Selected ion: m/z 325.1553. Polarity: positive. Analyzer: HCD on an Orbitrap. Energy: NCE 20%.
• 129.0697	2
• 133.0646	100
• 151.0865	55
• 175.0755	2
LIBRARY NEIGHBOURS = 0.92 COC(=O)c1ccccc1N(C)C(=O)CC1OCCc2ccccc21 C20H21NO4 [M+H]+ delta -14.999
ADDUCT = [M+H]+
FORMULA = C19H20N2O3
FRAGMENTS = 151.0865 C8H11N2O+; 133.0646 C9H9O+
GROUPS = amide, benzene ring
SMILES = CNC(=O)c1cccc(NC(=O)CC2OCCc3ccccc32)c1
